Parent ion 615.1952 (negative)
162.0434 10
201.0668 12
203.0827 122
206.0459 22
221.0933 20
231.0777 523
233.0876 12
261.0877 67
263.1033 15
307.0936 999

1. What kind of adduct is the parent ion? [2M-H]-
2. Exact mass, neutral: 308.1008
3. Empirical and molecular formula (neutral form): C14H16N2O6
4. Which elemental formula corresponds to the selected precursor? C28H31N4O12-
5. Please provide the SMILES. COCCN(CC(=O)O)C(=O)c1ccc2c(c1)NC(=O)CO2
6. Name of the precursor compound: 2-[N-(2-methoxyethyl)-1-(3-oxo-3,4-dihydro-2H-1,4-benzoxazin-6-yl)formamido]acetic acid
7. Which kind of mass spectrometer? Bruker timsTOF Pro 2
8. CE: stepped 20/40/60 eV
9. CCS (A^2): 235.7
